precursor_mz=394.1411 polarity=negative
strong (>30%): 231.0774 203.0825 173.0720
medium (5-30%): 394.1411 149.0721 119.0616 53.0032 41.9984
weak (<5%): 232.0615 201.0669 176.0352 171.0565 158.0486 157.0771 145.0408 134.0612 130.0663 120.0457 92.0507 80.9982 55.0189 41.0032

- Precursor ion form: [M-H]-
- Top-ranked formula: C21H21N3O5
- Top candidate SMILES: O=C(Nc1cnc2c(c1)COCC2)C1CC(=O)N(c2ccc3c(c2)OCCO3)C1
- Instrument: Orbitrap ID-X, MSn scans merged into one pseudo-MS2
- Collision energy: stepped or merged NCE 20/30/40/60
